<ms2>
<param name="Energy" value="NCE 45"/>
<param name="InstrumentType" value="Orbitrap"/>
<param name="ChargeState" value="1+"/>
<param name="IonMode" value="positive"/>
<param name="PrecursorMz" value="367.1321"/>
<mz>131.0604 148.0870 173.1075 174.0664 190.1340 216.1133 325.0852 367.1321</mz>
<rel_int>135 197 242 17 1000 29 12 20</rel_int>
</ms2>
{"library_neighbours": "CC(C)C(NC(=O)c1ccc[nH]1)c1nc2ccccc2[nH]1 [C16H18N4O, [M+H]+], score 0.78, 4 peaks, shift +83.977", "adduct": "[M+H]+", "formula": "C20H19ClN4O", "precursor_ion": "C20H20ClN4O+", "fragments": "190.1340 C11H16N3+; 173.1075 C11H13N2+; 148.0870 C8H10N3+; 131.0604 C8H7N2+", "smiles": "c1(C(=O)NCc2ccc3c(c2)ncn3CCC)cc2cc(Cl)ccc2[nH]1", "name": "5-CHLORO-N-[(1-PROPYL-1H-1,3-BENZODIAZOL-5-YL)METHYL]-1H-INDOLE-2-CARBOXAMIDE"}
